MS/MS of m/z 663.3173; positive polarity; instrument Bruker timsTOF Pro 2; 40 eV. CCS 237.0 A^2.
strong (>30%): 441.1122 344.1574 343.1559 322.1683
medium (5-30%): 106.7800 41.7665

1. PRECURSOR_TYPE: [2M+Na]+
2. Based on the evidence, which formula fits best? C19H20N4O
